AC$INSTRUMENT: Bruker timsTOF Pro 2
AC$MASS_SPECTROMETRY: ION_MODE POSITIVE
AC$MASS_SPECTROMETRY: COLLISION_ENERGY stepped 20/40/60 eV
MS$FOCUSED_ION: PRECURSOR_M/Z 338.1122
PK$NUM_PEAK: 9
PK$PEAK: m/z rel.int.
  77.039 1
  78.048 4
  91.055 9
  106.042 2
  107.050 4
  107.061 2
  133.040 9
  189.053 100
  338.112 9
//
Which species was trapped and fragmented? [M+H]+. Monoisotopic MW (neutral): 337.1038. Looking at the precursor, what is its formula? C16H15F3N3O2+. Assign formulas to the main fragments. 189.053 C9H8F3O+. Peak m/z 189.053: C9H8F3O+. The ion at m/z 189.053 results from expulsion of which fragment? C7H7N3O. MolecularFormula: C16H14F3N3O2. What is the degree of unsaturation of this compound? 10. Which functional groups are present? amide, nitrile, benzene ring, trifluoromethyl. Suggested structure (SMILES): Cn1cc(C#N)cc1C(=O)NCc1cccc(OCC(F)(F)F)c1.
